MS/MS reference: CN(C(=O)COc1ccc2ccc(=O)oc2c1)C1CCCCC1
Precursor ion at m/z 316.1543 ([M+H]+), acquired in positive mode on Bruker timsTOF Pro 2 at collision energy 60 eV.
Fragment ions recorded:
<5%: 63.023	70.065 [C4H8N+]	73.052 [C3H7NO+]	83.086 [C6H11+]	98.060 [C5H8NO+]	103.055 [C8H7+]	105.033 [C7H5O+]	140.108 [C8H14NO+]
5-30%: 74.060 [C3H8NO+]	77.039 [C6H5+]	134.037 [C8H6O2+]	145.029 [C9H5O2+]	147.045 [C9H7O2+]	175.040 [C10H7O3+]
>30%: 89.039	91.054	107.050 [C7H7O+]	117.034 [C8H5O+]	119.050 [C8H7O+]	163.040 [C9H7O3+]
CCS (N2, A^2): 182.6
